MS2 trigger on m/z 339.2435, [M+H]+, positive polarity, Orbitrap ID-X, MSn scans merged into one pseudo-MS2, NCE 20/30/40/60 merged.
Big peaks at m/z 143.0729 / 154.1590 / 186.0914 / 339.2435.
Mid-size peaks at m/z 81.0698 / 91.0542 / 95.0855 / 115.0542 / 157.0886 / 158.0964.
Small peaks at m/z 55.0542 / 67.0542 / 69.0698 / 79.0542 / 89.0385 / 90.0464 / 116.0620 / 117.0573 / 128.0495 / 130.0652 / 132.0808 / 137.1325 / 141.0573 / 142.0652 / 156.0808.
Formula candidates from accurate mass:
C14H32ClFN6 (+0.4 ppm), C22H30N2O (+1.2 ppm), C12H31FN8S (-4.2 ppm), C21H35ClO (-4.2 ppm); 8 CHNOPSFCl formulas within 5 ppm
Which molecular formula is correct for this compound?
C22H30N2O
Fragment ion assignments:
186.0914 C12H12NO+, 158.0964 C11H12N+, 154.1590 C10H20N+, 143.0729 C10H9N+, 91.0542 C7H7+
Structure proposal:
Cc1[nH]c2c(C)cccc2c(=O)c1CN1CC2(C)CC1CC(C)(C)C2
Assigned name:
2,8-dimethyl-3-[(1,3,3-trimethyl-6-azabicyclo[3.2.1]oct-6-yl)methyl]-4-quinolinol
